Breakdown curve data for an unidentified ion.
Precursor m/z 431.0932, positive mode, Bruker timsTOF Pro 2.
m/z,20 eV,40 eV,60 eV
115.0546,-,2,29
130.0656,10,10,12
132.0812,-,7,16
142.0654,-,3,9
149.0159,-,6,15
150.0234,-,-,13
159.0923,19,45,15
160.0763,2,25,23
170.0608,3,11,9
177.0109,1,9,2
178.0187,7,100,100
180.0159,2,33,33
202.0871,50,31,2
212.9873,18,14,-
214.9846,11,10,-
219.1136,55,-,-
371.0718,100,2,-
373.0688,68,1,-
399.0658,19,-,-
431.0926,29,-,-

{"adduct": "[M+H]+", "fragments": "399.0658 C21H17Cl2N2O2+, 371.0718 C20H17Cl2N2O+, 219.1136 C12H15N2O2+, 212.9873 C10H7Cl2O+, 202.0871 C12H12NO2+, 170.0608 C11H8NO+, 160.0763 C10H10NO+, 159.0923 C10H11N2+", "formula": "C22H20Cl2N2O3", "smiles": "COC(=O)C(Cc1c[nH]c2ccccc12)NC(=O)C1CC1c1ccc(Cl)cc1Cl"}
